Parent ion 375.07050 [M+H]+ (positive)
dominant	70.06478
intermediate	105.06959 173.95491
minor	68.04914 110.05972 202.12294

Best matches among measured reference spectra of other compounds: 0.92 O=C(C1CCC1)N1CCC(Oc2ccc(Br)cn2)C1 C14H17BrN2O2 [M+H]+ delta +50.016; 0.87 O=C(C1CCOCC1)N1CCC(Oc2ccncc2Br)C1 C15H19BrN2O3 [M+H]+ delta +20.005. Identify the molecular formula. C18H19BrN2O2. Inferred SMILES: Cc1cccc(CC(=O)N2CCC(Oc3ncccc3Br)C2)c1. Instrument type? Orbitrap ID-X. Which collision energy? NCE 60%.
